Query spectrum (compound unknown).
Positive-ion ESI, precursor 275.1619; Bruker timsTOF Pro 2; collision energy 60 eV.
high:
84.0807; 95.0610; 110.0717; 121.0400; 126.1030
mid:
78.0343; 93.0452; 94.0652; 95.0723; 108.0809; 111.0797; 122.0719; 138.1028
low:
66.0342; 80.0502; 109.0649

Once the [M+H]+ adduct is accounted for, M = 275.1619 - 1.0073 = 274.1546 Da.
There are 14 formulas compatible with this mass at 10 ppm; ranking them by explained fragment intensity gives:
C13H18N6O +1.5 ppm, 100%
C10H19FN6O2 -2.7 ppm, 74%
C11H23N4O2P -4.5 ppm, 74%
C12H22N2O5 +6.4 ppm, 68%
C12H23ClN4O -5.2 ppm, 66%
Highest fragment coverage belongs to C13H18N6O, which deviates by +1.5 ppm and has RDBE 8.
Key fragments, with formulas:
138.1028 C7H12N3+, loss of C6H7N3O
126.1030 C6H12N3+, loss of C7H7N3O
122.0719 C6H8N3+, loss of C7H11N3O
121.0400 C6H5N2O+, loss of C7H14N4
110.0717 C5H8N3+, loss of C8H11N3O
95.0610 C5H7N2+, loss of C8H12N4O
93.0452 C5H5N2+, loss of C8H14N4O
80.0502 C5H6N+, loss of C8H13N5O
78.0343 C5H4N+, loss of C8H15N5O
Pretty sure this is CC(C)c1nnc(CNC(=O)Nc2ccncc2)n1C - formula checks out as C13H18N6O.
